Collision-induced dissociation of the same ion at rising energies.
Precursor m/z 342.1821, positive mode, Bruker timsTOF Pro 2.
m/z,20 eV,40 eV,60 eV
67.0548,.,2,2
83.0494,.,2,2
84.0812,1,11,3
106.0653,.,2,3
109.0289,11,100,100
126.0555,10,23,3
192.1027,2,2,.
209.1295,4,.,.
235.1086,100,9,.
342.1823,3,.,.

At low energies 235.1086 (C12H15N2O3+) dominates the spectrum; 109.0289 (C6H5O2+) does so at high energies.
ADDUCT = [M+H]+
FRAGMENTS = 235.1086 C12H15N2O3+, 126.0555 C6H8NO2+, 109.0289 C6H5O2+, 84.0812 C5H10N+
FORMULA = C19H23N3O3
NAME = 4-(5-methylfuran-2-amido)-N-(4-methylphenyl)piperidine-1-carboxamide
SMILES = Cc1ccc(NC(=O)N2CCC(NC(=O)c3ccc(C)o3)CC2)cc1
